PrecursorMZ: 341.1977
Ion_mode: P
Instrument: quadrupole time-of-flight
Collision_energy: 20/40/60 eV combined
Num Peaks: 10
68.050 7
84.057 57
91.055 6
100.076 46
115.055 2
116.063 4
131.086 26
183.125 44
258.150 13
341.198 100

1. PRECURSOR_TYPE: [M+H]+
2. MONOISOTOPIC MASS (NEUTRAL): 340.1899
3. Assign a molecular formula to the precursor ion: C19H25N4O2+
4. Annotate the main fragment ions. 183.125 C8H15N4O+; 100.076 C5H10NO+; 84.057 C3H6N3+
5. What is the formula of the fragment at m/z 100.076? C5H10NO+
6. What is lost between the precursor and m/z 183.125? C11H10O
7. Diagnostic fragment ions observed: 91.055 = benzyl/tropylium
8. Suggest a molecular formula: C19H24N4O2
9. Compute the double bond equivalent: 10
10. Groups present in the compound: amide; methoxy; benzene ring; pyrrolidine
11. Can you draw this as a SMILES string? COC1CC(c2nncn2C)N(C(=O)Cc2ccc3c(c2)CCC3)C1
